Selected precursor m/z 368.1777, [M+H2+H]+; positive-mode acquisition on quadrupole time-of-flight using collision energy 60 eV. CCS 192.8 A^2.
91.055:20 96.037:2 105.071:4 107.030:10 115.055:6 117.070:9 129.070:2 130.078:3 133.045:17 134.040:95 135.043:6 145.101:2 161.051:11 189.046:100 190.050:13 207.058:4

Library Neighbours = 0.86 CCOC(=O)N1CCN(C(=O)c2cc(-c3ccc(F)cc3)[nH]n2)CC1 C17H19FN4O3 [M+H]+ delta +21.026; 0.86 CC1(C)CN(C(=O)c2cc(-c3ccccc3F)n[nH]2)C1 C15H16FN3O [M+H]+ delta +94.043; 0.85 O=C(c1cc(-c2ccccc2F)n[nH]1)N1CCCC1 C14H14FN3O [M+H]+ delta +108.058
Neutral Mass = 365.1540
Formula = C21H20FN3O2
Groups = amide, benzene ring, pyrazole, aryl fluoride
Smiles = O=C(NCC1CCOC1c1ccccc1)c1cc(-c2ccc(F)cc2)[nH]n1
